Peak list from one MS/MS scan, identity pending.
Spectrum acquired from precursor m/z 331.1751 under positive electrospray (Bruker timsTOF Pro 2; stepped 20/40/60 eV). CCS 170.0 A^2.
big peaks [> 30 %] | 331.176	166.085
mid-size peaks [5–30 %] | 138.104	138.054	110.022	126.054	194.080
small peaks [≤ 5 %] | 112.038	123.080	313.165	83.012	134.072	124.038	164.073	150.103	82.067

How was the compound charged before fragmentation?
[M+H]+
Computed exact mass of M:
330.1667
Annotated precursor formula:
C15H22F3N4O+
Main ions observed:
194.080 C8H11F3NO+; 166.085 C7H11F3N+; 138.054 C5H7F3N+; 126.054 C4H7F3N+; 110.022 C3H3F3N+
Determine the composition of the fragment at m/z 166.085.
C7H11F3N+
Which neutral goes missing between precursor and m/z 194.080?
C7H11N3
Formula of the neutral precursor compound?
C15H21F3N4O
Calc. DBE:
6
Which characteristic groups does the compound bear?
amide, tertiary amine, aniline nitrogen, pyridine, piperidine, trifluoromethyl
SMILES:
FC(F)(F)CN1CCCC(C(=O)Nc2cccnc2N(C)C)C1
